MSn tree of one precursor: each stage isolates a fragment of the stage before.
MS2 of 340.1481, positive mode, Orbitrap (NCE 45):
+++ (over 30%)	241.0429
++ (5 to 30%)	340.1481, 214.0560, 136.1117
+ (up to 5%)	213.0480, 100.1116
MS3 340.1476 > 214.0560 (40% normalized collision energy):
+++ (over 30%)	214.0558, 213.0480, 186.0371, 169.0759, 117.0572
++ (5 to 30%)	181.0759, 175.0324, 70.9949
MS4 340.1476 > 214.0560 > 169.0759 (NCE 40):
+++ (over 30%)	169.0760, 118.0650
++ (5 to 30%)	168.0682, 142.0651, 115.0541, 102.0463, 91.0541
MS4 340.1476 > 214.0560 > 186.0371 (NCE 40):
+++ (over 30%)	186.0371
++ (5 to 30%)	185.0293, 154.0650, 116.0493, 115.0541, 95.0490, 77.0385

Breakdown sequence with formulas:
C19H22N3OS+ -(C7H12NO)-> C12H10N2S+ -(CHS)-> C11H9N2+
C19H22N3OS+ -(C7H12NO)-> C12H10N2S+ -(CH2N)-> C11H8NS+
Identify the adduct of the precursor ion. [M+H]+
What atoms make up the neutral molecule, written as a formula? C19H21N3OS
Suggested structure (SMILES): C1CC(C)CCN1C(=O)Cc1csc2nc(-c3ccccc3)cn12
